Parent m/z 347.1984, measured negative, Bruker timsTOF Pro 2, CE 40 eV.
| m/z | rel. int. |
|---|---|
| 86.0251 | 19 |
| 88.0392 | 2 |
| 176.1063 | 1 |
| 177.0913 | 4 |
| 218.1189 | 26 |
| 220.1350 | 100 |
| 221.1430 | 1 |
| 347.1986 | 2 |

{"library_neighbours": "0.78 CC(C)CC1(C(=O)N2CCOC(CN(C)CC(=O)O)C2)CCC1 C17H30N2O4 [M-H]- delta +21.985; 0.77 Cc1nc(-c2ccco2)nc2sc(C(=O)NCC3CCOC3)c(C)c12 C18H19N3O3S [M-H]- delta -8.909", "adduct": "[M-H]-", "candidate_formulas": "C19H28N2O4 (+2.2 ppm), C9H26F2N8O4 (+3.4 ppm), C16H32N2O4S (-7.5 ppm), C16H29F5O2 (-8.9 ppm); 31 CHNOPSFCl formulas within 10 ppm", "formula": "C19H28N2O4", "smiles": "CN(CC(=O)O)CC1CN(C(=O)c2ccccc2C(C)(C)C)CCO1", "name": "2-({[4-(2-tert-butylbenzoyl)morpholin-2-yl]methyl}(methyl)amino)acetic acid"}
